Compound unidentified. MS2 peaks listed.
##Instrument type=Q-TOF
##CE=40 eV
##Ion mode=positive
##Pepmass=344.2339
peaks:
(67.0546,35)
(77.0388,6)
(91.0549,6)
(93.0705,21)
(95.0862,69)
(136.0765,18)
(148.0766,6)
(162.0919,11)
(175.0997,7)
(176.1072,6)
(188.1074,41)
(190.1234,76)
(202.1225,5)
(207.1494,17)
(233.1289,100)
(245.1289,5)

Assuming [M+H]+, subtracting the adduct gives 344.2339 - 1.0073 = 343.2266 Da for the neutral.
Of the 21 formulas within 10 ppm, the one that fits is C20H29N3O2 (+1.9 ppm, RDBE 8).
Given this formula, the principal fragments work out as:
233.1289 C13H17N2O2+, loss of C7H13N
207.1494 C12H19N2O+, loss of C8H11NO
190.1234 C12H16NO+, loss of C8H14N2O
188.1074 C12H14NO+, loss of C8H16N2O
162.0919 C10H12NO+, loss of C10H18N2O
136.0765 C8H10NO+, loss of C12H20N2O
95.0862 C7H11+, loss of C13H19N3O2
93.0705 C7H9+, loss of C13H21N3O2
67.0546 C5H7+, loss of C15H23N3O2
Annotation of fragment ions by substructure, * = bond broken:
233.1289 *C(=O)NCC1CCN(c2cccc(OC)c2)C1
207.1494 *NCC1CCN(c2cccc(OC)c2)C1
190.1234 *CC1CCN(c2cccc(OC)c2)C1
188.1074 *CC1CCN(c2cccc(OC)c2)C1
Confirmed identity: 3-(dicyclopropylmethyl)-1-{[1-(3-methoxyphenyl)pyrrolidin-3-yl]methyl}urea, C20H29N3O2, COc1cccc(N2CCC(CNC(=O)NC(C3CC3)C3CC3)C2)c1
